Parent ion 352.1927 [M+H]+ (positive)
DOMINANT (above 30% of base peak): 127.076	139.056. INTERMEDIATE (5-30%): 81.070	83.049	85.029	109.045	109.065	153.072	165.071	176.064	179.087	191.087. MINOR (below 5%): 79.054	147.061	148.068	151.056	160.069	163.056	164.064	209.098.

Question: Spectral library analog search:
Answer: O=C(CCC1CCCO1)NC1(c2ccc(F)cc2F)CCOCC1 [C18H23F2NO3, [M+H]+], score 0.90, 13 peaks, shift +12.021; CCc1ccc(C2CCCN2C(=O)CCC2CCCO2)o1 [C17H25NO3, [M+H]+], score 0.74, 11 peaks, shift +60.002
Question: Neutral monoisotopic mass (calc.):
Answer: 351.1846
Question: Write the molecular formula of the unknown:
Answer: C19H26FNO4
Question: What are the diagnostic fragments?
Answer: 109.045 = fluorobenzyl
Question: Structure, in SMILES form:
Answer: COc1cccc(C2(NC(=O)CCC3CCCO3)CCOCC2)c1F
Question: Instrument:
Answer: Bruker timsTOF Pro 2
Question: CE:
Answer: 40 eV
Question: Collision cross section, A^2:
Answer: 181.3
